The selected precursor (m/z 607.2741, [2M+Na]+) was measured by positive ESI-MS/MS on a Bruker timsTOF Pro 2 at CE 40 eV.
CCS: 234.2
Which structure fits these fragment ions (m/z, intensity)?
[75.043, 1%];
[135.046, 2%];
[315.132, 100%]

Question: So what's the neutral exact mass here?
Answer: 292.1423
Question: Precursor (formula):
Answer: C30H40N4NaO8+
Question: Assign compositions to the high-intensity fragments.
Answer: 315.132 C15H20N2NaO4+
Question: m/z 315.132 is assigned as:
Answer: C15H20N2NaO4+
Question: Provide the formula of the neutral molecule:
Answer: C15H20N2O4
Question: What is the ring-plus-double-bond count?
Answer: 7
Question: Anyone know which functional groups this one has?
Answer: amide; alcohol; secondary amine; benzene ring; pyrrolidine
Question: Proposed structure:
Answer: CCN(Cc1ccc2c(c1)OCO2)C(=O)C1CC(O)CN1
